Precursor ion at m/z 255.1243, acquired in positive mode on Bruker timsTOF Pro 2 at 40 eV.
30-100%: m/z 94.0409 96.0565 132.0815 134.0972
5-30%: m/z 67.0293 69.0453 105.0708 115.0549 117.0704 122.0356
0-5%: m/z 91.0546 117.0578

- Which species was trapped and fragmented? [M+H]+
- Interpret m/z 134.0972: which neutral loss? C5H3N3O
- Which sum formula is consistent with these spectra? C14H14N4O
- Double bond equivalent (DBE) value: 10
- Tentative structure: Nc1nccnc1C(=O)N1CCc2ccccc2C1
